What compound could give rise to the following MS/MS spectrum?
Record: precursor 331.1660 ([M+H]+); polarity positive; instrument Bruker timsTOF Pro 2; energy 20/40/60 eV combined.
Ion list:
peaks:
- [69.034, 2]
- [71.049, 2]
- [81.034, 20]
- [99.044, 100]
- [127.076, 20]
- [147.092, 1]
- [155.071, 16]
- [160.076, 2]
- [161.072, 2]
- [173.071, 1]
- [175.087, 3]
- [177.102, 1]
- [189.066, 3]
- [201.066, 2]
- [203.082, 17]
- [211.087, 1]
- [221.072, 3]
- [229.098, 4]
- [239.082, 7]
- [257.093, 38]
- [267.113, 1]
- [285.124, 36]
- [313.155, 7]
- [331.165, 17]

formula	C18H22N2O4
name	ethyl 1-{[3-(2-oxopyrrolidin-1-yl)phenyl]carbamoyl}cyclobutane-1-carboxylate
smiles	O(CC)C(=O)C1(C(=O)Nc2cccc(N3CCCC3=O)c2)CCC1
